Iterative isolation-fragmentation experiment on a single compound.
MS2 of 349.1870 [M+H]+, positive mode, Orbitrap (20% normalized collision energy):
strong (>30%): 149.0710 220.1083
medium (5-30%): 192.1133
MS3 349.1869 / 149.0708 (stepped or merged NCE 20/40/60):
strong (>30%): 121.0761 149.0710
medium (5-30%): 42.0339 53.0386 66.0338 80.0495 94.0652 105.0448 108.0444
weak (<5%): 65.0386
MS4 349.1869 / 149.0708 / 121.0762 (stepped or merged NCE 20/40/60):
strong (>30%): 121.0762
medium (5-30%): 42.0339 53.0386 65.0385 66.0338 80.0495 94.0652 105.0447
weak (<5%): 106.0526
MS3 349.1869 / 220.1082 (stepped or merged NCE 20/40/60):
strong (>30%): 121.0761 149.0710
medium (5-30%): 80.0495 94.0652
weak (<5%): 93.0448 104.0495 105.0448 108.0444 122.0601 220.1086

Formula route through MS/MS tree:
C17H25N4O4+, minus C9H16N2O3 gives C8H9N2O+, minus CO gives C7H9N2+
C17H25N4O4+, minus C6H11NO2 gives C11H14N3O2+
{"formula": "C17H24N4O4", "smiles": "CN(CC(=O)N1CCCC(C(=O)O)C1)C(=O)C1CC1c1cnn(C)c1"}
